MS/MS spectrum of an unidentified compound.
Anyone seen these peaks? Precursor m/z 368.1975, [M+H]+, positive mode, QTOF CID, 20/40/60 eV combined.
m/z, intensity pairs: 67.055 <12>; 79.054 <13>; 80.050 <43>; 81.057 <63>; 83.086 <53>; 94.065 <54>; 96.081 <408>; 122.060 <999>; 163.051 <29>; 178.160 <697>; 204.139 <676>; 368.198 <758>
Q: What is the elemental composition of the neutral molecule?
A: C21H25N3O3
Q: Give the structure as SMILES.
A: Cc1cc(C(=O)Nc2ccc3c(c2)NC(=O)CO3)c(C)n1C1CCCCC1
Q: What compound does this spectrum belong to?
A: 1-cyclohexyl-2,5-dimethyl-N-(3-oxo-3,4-dihydro-2H-1,4-benzoxazin-6-yl)-1H-pyrrole-3-carboxamide
